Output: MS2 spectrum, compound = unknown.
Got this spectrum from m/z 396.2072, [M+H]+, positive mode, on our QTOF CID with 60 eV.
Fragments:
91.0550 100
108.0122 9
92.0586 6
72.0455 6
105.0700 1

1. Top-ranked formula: C18H29N5O3S
2. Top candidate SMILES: CN(C)S(=O)(=O)N1CCN(C(=O)N2CCN(Cc3ccccc3)CC2)CC1
